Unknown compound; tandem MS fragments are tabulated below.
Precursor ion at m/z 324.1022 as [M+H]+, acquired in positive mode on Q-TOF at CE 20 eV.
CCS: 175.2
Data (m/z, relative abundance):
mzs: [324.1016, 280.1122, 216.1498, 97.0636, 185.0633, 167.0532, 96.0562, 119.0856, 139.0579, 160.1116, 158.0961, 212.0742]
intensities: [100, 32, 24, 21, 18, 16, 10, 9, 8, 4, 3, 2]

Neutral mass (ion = [M+H]+): 324.1022 - 1.0073 = 323.0949 Da.
Filtering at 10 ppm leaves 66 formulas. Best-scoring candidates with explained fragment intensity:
C13H15FN5O2P +0.6 ppm, 67%
C11H18FN3O5S -0.6 ppm, 82%
C9H12F3N7O3 -1.4 ppm, 73%
C14H17N3O4S +2.9 ppm, 100%
Most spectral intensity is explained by C14H17N3O4S; it sits at +2.9 ppm with RDBE 8.
Peak-by-peak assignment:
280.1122 C13H18N3O2S+, loss of carbon dioxide (CO2)
185.0633 C9H13O2S+, loss of C5H5N3O2
167.0532 C9H11OS+, loss of C5H7N3O3
139.0579 C8H11S+, loss of C6H7N3O4
119.0856 C9H11+, loss of C5H7N3O4S
96.0562 C4H6N3+, loss of C10H12O4S
Taken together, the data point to Cc1cc(C)c(S(=O)(=O)Nc2cnn(C)c2C(=O)O)c(C)c1 (C14H17N3O4S).
